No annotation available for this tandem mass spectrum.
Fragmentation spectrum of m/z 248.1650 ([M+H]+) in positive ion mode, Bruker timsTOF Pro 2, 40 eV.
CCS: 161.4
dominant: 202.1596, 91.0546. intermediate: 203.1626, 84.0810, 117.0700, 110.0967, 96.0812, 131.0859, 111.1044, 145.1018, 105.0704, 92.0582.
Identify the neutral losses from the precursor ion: CH2O2 (formic acid (or H2O + CO)) to 202.1596. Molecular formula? C15H21NO2. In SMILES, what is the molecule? CC(C(=O)O)N1CCC(Cc2ccccc2)CC1. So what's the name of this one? 2-(4-benzylpiperidin-1-yl)propanoic acid.
